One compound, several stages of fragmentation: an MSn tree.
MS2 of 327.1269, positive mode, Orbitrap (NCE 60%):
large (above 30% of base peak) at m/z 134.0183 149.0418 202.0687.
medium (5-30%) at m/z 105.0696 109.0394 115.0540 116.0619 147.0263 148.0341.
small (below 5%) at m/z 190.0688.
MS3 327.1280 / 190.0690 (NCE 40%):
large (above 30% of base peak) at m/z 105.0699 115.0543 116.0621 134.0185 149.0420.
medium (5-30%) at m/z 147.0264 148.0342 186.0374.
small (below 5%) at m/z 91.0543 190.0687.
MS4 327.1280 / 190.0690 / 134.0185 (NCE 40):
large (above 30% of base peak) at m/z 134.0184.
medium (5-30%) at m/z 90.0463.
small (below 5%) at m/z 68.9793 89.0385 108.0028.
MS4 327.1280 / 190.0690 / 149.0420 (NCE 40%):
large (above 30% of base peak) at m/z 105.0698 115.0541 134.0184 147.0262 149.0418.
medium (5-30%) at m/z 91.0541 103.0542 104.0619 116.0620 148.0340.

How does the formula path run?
C17H19N4OS+, minus C6H7N3O gives C11H12NS+, minus C2H3N gives C9H9S+
Which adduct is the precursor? [M+H]+
Anyone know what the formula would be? C17H18N4OS
Assigned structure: Cc1sc(CCNC(=O)c2ccnn2C)nc1-c1ccccc1
